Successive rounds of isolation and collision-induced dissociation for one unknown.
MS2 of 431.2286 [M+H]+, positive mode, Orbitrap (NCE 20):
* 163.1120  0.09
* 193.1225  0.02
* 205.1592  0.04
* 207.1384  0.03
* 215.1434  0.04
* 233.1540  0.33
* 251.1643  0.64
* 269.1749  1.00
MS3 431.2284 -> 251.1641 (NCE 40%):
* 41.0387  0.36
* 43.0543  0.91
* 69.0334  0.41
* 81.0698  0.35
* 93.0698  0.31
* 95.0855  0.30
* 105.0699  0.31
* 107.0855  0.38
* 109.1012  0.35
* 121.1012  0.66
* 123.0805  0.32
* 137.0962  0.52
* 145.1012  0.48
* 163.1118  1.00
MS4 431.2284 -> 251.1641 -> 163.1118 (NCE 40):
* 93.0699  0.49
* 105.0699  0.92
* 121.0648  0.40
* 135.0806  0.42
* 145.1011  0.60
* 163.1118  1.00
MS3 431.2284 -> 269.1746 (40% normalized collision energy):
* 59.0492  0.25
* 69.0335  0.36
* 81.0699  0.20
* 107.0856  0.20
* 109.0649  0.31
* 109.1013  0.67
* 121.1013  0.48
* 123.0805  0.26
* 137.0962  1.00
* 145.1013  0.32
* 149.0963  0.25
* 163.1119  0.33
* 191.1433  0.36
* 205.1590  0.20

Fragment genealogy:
C21H35O9+ -(C6H12O6)-> C15H23O3+ -(C4H8O2)-> C11H15O+
C21H35O9+ -(C6H10O5)-> C15H25O4+
Anyone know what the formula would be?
C21H34O9
Assigned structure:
C1C2=C(C)C(=O)CC2C(C)CC(OC2OC(CO)C(O)C(O)C2O)C1(O)C(C)(C)O
